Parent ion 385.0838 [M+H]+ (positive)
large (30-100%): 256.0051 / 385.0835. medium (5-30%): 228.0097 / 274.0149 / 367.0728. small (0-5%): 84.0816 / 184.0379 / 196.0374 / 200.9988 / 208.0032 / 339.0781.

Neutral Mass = 384.0755
Formula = C17H15F3N2O3S
Neutral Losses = H2O (water) to 367.0728
Smiles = O=C(O)C1CCCN(C(=O)c2csc(-c3cccc(C(F)(F)F)c3)n2)C1
Instrument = Bruker timsTOF Pro 2
Collision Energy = stepped 20/40/60 eV
Ccs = 182.2
